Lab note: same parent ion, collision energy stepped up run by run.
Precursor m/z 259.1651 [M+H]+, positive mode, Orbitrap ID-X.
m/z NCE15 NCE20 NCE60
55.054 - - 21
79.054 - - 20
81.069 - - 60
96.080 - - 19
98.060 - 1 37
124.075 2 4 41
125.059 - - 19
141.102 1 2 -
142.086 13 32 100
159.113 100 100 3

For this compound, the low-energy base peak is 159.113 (C7H15N2O2+) and the high-energy base peak is 142.086 (C7H12NO2+).
Main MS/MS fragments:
159.113 C7H15N2O2+; 142.086 C7H12NO2+; 125.059 C7H9O2+; 124.075 C7H10NO+; 98.060 C5H8NO+; 96.080 C6H10N+; 81.069 C6H9+; 79.054 C6H7+
State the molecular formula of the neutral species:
C12H22N2O4
SMILES:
CC(C)(C)OC(=O)NC(CO)CC1CCNC1=O
